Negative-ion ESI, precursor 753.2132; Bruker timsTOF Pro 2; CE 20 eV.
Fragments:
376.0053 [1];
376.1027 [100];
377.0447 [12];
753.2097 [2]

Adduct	[2M-H]-
Formula	C19H20FNO4S
